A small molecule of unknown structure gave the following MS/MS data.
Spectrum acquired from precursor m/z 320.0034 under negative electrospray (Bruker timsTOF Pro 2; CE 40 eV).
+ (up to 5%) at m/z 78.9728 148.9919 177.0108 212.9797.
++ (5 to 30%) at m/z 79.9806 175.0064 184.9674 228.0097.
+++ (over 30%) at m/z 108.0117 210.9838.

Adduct [M-H]- -> M = 320.0034 + 1.0073 = 321.0107 Da
Candidates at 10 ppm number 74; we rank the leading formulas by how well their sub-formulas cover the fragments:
C8H16ClNO6S2 -0.3 ppm, 100%
C11H13Cl2N3O2S +0.4 ppm, 100%
C13H6F2N3O3P -2.5 ppm, 100%
C8H12N5O3PS2 -3.9 ppm, 100%
Both C11H13Cl2N3O2S and C8H16ClNO6S2 account for the product ions equally. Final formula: C11H13Cl2N3O2S (+0.4 ppm, RDBE 6).
MS2 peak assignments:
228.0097 C9H8Cl2N3-, loss of C2H4O2S
210.9838 C9H5Cl2N2-, loss of C2H7NO2S
184.9674 C7H3Cl2N2-, loss of C4H9NO2S
175.0064 C9H4ClN2-, loss of C2H8ClNO2S
108.0117 C2H6NO2S-, loss of C9H6Cl2N2
79.9806 H2NO2S-, loss of C11H10Cl2N2
Pieces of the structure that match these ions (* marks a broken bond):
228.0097 *NC(C)c1nc2cc(Cl)c(Cl)cc2[nH]1
210.9838 *C(C)c1nc2cc(Cl)c(Cl)cc2[nH]1
184.9674 *c1nc2cc(Cl)c(Cl)cc2[nH]1
108.0117 *NS(=O)(=O)CC
The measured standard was N-[1-(5,6-dichloro-1H-1,3-benzodiazol-2-yl)ethyl]ethane-1-sulfonamide (C11H13Cl2N3O2S), SMILES c1(Cl)cc2[nH]c(C(C)NS(=O)(=O)CC)nc2cc1Cl.
